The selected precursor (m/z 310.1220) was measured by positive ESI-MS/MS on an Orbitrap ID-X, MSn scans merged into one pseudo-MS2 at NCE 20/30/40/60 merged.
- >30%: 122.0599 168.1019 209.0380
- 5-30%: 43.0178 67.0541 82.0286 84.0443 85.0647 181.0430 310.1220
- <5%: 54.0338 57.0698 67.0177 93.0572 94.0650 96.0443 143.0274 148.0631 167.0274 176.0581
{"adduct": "[M+H]+", "fragments": "209.0380 C9H9N2O2S+, 181.0430 C8H9N2OS+, 168.1019 C9H14NO2+, 122.0599 C7H8NO+, 85.0647 C5H9O+, 84.0443 C4H6NO+, 82.0286 C4H4NO+, 67.0541 C5H7+", "formula": "C14H19N3O3S", "rdbe": "7", "smiles": "n1cc(C)c(=O)n2c1SCC2CC(=O)NCC1CCCO1"}
